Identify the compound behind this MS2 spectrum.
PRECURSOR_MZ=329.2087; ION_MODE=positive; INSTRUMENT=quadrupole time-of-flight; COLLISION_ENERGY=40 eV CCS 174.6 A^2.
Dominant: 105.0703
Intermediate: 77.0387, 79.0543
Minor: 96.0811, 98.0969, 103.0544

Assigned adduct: [M+H]+. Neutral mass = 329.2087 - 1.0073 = 328.2014 Da.
Tolerance 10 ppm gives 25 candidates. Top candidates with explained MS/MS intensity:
C17H24N6O +0.8 ppm, 100%
C14H25FN6O2 -2.7 ppm, 100%
C15H29N4O2P -4.2 ppm, 100%
Fragment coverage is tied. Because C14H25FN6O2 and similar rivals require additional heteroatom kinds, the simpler C17H24N6O is chosen (+0.8 ppm; RDBE 9).
Here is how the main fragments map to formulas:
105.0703 C8H9+, loss of C9H16N6O
103.0544 C8H7+, loss of C9H18N6O
98.0969 C6H12N+, loss of C11H13N5O
79.0543 C6H7+, loss of C11H18N6O
77.0387 C6H5+, loss of C11H20N6O; phenyl
The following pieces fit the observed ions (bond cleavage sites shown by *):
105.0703 *Cc1ccc(C)cc1
103.0544 *Cc1ccc(C)cc1
79.0543 *c1ccc(*)cc1
77.0387 *c1ccc(*)cc1
Final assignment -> N-({1-[(4-methylphenyl)methyl]piperidin-4-yl}methyl)-2-(1H-1,2,3,4-tetrazol-1-yl)acetamide, C17H24N6O, c1cc(C)ccc1CN1CCC(CNC(=O)Cn2cnnn2)CC1
